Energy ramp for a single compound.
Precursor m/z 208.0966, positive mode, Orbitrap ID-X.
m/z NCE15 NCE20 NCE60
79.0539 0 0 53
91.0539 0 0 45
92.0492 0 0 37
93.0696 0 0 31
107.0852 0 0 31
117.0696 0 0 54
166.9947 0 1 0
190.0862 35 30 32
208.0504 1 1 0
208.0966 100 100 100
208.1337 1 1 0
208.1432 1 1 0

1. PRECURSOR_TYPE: [M+H]+
2. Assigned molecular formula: C11H13NO3
3. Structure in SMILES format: O=C(O)c1cc2c([nH]c1=O)CCCCC2
